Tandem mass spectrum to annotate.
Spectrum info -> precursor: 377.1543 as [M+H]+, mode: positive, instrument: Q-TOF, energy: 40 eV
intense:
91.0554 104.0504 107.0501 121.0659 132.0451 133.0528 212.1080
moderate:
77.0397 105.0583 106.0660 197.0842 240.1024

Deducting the [M+H]+ adduct from the precursor gives 377.1543 - 1.0073 = 376.1470 Da.
Formula: C19H24N2O4S, +3.6 ppm, RDBE 9 (one of 111 candidates at 10 ppm).
Product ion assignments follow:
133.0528 C8H7NO+, loss of C11H18NO3S
132.0451 C8H6NO+, loss of C11H19NO3S
121.0659 C8H9O+, loss of C11H16N2O3S
107.0501 C7H7O+, loss of C12H18N2O3S
91.0554 C7H7+, loss of C12H18N2O4S
Substructures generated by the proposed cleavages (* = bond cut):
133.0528 *CC(=O)Nc1ccc(*)cc1
132.0451 *CC(=O)Nc1ccc(*)cc1
121.0659 *COc1ccccc1C
107.0501 *Oc1ccccc1C
The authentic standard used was N-{4-[methyl(propan-2-yl)sulfamoyl]phenyl}-2-(2-methylphenoxy)acetamide, C19H24N2O4S, SMILES Cc1ccccc1OCC(=O)Nc1ccc(S(=O)(=O)N(C)C(C)C)cc1.
